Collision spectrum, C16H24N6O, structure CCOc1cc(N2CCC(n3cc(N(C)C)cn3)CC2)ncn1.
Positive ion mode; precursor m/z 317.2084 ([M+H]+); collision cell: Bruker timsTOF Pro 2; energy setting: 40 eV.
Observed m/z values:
124.051 100
178.098 78
152.083 35
150.067 16
206.130 16
84.082 13
134.060 10
151.086 6
85.077 3
177.091 3
176.082 2
95.025 2
